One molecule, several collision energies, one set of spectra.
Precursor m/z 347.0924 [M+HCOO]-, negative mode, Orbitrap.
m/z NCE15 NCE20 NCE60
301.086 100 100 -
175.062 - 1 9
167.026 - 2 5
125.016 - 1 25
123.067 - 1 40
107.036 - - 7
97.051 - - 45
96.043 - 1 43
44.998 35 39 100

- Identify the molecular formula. C15H15ClN4O
- Give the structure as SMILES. Cc1nc(NCc2ccc(-c3cccc(Cl)c3C)o2)n[nH]1
